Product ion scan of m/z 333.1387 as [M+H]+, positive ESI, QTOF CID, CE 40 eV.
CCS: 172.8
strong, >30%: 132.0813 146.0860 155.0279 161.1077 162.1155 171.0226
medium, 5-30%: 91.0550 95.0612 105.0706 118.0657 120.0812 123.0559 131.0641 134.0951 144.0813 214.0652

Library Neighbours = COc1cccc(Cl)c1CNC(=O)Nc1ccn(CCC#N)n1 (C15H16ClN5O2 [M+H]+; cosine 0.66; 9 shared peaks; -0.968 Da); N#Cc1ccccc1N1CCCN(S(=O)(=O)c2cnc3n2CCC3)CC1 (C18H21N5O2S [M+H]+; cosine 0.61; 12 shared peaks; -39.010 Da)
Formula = C16H20N4O2S
Fragments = 162.1155 C10H14N2+, 155.0279 C6H7N2OS+, 132.0813 C9H10N+
Diagnostic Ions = 91.0550 = benzyl/tropylium
Groups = aniline nitrogen, sulfonamide, benzene ring, imidazole
Smiles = CN1CCN(S(=O)(=O)c2cnc3n2CCC3)Cc2ccccc21
